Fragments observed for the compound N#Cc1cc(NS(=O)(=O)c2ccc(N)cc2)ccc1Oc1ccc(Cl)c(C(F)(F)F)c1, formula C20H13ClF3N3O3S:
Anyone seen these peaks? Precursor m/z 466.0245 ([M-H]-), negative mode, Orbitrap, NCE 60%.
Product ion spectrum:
63.9620:10 65.9982:3 92.0503:5 107.0373:5 155.0045:6 156.0124:100 287.0373:11
